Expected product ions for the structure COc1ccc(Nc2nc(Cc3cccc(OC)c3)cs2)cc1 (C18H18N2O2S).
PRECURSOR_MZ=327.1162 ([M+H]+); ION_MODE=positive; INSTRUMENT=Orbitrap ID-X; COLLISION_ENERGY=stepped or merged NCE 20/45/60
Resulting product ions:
strong (>30%): 121.065 [C8H9O+] 327.116 [C18H19N2O2S+]
medium (5-30%): 91.054 [C7H7+] 176.040 [C9H8N2S+] 204.035 [C10H8N2OS+] 219.059 [C11H11N2OS+]
weak (<5%): 95.049 [C6H7O+] 146.060 146.073 161.084 191.027 [C9H7N2OS+] 206.051 [C10H10N2OS+]
